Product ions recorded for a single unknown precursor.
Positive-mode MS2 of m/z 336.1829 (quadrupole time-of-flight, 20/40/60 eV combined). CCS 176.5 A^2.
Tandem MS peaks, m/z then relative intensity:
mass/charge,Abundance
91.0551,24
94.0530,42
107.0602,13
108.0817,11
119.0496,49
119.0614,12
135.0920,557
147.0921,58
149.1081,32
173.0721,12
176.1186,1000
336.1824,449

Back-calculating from [M+H]+, 336.1829 - 1.0073 yields a neutral mass of 335.1756 Da.
We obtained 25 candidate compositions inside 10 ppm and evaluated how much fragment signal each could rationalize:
C16H22FN5O2 -0.4 ppm, 100%
C17H26N3O2P -1.9 ppm, 100%
C18H26ClN3O -2.4 ppm, 100%
C19H21N5O +3.0 ppm, 100%
Tie-break: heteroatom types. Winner C19H21N5O (+3.0 ppm, RDBE 12); runner-up C16H22FN5O2 needs more element kinds.
MS2 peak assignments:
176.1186 C10H14N3+, loss of C9H8N2O
149.1081 C9H13N2+, loss of C10H9N3O
147.0921 C9H11N2+, loss of C10H11N3O
135.0920 C8H11N2+, loss of C11H11N3O
94.0530 C5H6N2+, loss of C14H16N3O
Assign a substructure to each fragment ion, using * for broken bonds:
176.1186 *CN1CCc2c(ncn2C2CC2)C1
149.1081 *CCc1c(C*)ncn1C1CC1
147.0921 *CCc1c(C*)ncn1C1CC1
Pretty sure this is Cc1ccc(-c2nnc(CN3CCc4c(ncn4C4CC4)C3)o2)cc1 - formula checks out as C19H21N5O.
